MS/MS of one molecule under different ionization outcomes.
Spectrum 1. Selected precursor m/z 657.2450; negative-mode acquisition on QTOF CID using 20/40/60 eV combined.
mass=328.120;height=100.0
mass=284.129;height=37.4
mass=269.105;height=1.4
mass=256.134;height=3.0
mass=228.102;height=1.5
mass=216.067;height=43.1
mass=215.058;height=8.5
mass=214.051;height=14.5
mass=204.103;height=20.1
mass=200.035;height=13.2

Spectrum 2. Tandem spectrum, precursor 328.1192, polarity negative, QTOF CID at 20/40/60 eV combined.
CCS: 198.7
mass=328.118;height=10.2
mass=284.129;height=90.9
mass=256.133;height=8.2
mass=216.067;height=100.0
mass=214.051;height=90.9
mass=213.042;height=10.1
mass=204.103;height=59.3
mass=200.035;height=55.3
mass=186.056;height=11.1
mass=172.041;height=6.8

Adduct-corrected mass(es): 329.1261 from 657.2450 as [2M-H]-, 329.1265 from 328.1192 as [M-H]-.
Formula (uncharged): C18H19NO5. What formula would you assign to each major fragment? from the [M-H]- precursor, 284.129 C17H18NO3-; 216.067 C12H10NO3-; 214.051 C12H8NO3-; 204.103 C12H14NO2-; 186.056 C11H8NO2-. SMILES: O=C(NCc1ccc(C(=O)O)o1)c1cccc(OC2CCCC2)c1.
